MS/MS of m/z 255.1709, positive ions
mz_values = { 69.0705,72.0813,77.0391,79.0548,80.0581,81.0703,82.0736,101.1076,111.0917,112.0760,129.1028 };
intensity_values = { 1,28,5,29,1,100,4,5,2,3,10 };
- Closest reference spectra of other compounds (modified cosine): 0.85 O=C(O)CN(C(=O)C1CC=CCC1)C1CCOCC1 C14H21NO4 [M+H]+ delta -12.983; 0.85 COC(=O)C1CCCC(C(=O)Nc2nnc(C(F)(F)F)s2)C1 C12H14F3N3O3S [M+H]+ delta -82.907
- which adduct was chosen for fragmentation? [M+H]+
- Candidate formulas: C13H22N2O3 (+2.3 ppm), C11H24F2N2S (+3.1 ppm), C8H23ClN6O (+5.7 ppm), C13H25ClF2 (+9.2 ppm); 8 CHNOPSFCl formulas within 10 ppm
- What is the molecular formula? C13H22N2O3
- Which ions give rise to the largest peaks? 129.1028 C6H13N2O+, 101.1076 C5H13N2+, 81.0703 C6H9+, 79.0548 C6H7+, 72.0813 C4H10N+
- Structural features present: amide, lactam, alcohol
- Top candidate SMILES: CC1(C)CNC(=O)C1NC(=O)C1CCC(O)CC1
- Which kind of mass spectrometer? Bruker timsTOF Pro 2
- Which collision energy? 40 eV
- CCS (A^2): 163.1
